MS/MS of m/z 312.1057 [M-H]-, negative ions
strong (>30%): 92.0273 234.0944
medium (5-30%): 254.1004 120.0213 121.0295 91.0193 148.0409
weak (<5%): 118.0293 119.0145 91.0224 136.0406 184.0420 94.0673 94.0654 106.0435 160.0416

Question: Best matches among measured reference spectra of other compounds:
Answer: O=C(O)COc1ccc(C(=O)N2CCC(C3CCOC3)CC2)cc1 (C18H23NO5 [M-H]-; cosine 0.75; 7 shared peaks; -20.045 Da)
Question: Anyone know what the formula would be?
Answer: C15H17F2NO4
Question: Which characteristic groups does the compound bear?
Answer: carboxylic acid; amide; benzene ring; piperidine
Question: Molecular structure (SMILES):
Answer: O=C(O)COc1ccc(C(=O)N2CCC(C(F)F)CC2)cc1
Question: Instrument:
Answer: Bruker timsTOF Pro 2
Question: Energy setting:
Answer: 60 eV
Question: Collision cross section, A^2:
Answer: 182.5
